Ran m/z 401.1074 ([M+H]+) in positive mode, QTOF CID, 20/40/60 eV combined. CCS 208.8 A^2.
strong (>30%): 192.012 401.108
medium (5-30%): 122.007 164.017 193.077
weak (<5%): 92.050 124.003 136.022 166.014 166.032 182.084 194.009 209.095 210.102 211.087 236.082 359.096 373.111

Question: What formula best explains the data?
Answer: C22H16N4O2S
Question: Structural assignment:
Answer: O=C1CSc2ccc(C(=O)Nc3cccc(-c4nc5ccccc5[nH]4)c3)cc2N1
